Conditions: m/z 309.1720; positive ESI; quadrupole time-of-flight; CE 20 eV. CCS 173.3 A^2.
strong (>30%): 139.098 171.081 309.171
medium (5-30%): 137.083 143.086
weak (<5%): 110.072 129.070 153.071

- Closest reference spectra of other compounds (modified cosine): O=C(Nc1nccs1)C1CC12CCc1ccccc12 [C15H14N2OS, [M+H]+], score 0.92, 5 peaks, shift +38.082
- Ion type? [M+H]+
- Calculate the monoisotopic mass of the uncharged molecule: 308.1637
- What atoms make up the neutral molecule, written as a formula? C18H20N4O
- Which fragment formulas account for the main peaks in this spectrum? 171.081 C12H11O+, 153.071 C12H9+, 143.086 C11H11+, 139.098 C6H11N4+, 137.083 C6H9N4+
- Annotation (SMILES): O=C(C1CC12CCc1ccccc12)N1CCC(c2nnc[nH]2)C1
- Compound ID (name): 3-[1-({2',3'-dihydrospiro[cyclopropane-1,1'-inden]-3-yl}carbonyl)pyrrolidin-3-yl]-4H-1,2,4-triazole
